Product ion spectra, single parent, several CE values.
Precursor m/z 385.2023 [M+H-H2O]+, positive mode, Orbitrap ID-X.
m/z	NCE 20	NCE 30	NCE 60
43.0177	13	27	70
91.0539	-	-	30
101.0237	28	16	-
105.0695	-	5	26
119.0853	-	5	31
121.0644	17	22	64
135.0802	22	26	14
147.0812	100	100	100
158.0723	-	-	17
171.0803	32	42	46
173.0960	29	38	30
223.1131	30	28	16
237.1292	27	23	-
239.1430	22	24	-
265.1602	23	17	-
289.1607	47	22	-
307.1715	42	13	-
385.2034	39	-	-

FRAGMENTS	307.1715 C21H23O2+, 289.1607 C21H21O+, 265.1602 C19H21O+, 239.1430 C17H19O+, 237.1292 C17H17O+, 223.1131 C16H15O+, 173.0960 C12H13O+, 171.0803 C12H11O+
FORMULA	C23H30O6
CLASS	Lipids and lipid-like molecules > Steroids and steroid derivatives > Pregnane steroids
NAME	prednisolone acetate
SMILES	CC(=O)OCC(=O)C1(O)CCC2C3CCC4=CC(=O)C=CC4(C)C3C(O)CC21C
